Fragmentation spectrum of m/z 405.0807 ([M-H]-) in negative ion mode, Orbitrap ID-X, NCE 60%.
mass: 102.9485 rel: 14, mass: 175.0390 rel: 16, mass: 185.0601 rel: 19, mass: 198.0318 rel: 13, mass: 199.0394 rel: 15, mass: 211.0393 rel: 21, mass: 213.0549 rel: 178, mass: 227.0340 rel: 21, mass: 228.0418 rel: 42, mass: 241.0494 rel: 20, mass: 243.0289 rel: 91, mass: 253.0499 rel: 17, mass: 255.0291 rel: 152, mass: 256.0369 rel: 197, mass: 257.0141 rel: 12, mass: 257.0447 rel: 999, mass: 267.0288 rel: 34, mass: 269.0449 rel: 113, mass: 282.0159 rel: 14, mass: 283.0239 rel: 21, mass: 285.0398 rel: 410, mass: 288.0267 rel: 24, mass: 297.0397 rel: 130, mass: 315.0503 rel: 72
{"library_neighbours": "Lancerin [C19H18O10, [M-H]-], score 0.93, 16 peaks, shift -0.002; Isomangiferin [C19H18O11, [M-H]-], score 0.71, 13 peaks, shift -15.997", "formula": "C19H18O10", "class": "Benzopyrans", "np_class": "Shikimates and Phenylpropanoids / Xanthones", "smiles": "c1(O)cc2oc3ccc(O)cc3c(=O)c2c(O)c1C1OC(CO)C(O)C(O)C1O", "name": "Neolancerin", "reported_from": "Hypericum sampsonii"}
